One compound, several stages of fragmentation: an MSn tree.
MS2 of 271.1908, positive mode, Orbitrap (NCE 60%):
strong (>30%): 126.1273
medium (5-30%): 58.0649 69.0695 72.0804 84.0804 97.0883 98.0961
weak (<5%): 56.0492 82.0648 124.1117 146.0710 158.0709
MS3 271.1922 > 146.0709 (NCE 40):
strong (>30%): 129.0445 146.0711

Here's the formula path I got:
C16H23N4+ -(C8H15N)-> C8H8N3+
In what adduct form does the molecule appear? [M+H]+
Give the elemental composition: C16H22N4
Structure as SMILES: CCN1CCC(CNc2ncnc3ccccc23)CC1
